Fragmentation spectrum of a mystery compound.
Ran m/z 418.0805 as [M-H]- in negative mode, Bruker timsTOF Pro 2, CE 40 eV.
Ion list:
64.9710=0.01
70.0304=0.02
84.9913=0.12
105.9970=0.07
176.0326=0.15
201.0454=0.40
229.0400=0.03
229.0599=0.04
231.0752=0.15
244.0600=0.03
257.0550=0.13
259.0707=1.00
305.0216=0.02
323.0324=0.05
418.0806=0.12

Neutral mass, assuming [M-H]-: 418.0805 + 1.0073 = 419.0878 Da.
Formula: C15H16F3N5O4S, +0.6 ppm, RDBE 9 (one of 235 candidates at 10 ppm).
MS2 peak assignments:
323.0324 C11H10F3N2O4S-, loss of C4H5N3
231.0752 C10H10F3N2O-, loss of C5H5N3O3S
229.0599 C10H8F3N2O-, loss of C5H7N3O3S
201.0454 C6H9N4O2S-, loss of C9H6F3NO2
176.0326 C7H5F3NO-, loss of C8H10N4O3S
105.9970 C2H4NO2S-, loss of C13H11F3N4O2
84.9913 CF3O-, loss of C14H15N5O3S
Substructures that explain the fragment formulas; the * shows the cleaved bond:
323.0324 *S(=O)(=O)NC1CCN(c2cccc(OC(F)(F)F)c2)C1=O
201.0454 *CC(*)NS(=O)(=O)c1cnnn1CC
176.0326 *N(*)c1cccc(OC(F)(F)F)c1
84.9913 *OC(F)(F)F
Structure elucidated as c1ccc(N2CCC(NS(=O)(=O)c3cnnn3CC)C2=O)cc1OC(F)(F)F; its formula is C15H16F3N5O4S.
Some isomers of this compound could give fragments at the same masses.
